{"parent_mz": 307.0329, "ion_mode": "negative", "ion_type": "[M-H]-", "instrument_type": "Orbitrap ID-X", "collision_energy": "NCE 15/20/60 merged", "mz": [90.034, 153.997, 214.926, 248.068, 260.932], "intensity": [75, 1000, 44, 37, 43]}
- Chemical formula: C12H12N4O2S2
- Assign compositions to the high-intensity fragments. 153.997 C6H4NO2S-; 90.034 C6H4N-
- Structure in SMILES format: C=CCn1c(CSc2ccccc2[N+](=O)[O-])n[nH]c1=S
